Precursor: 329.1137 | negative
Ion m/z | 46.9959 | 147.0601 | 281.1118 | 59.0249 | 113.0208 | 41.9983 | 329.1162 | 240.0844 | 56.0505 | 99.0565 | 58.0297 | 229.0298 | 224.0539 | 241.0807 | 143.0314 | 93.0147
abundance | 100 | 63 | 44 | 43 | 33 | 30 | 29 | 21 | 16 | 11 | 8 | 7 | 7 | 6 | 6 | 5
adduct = [M-H]-
candidate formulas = C15H20F2N2O2S (-1.1 ppm), C17H18N2O5 (-1.8 ppm), C11H24Cl2N4O3 (-4.8 ppm); 30 CHNOPSFCl formulas within 5 ppm
formula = C15H20F2N2O2S
groups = urea, thioether, benzene ring, aryl fluoride
smiles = C1(NC(=O)NC(C)CSC)CCOC1c1ccc(F)c(F)c1
instrument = Orbitrap ID-X, MSn scans merged into one pseudo-MS2
collision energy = merged NCE 15/20/40/60
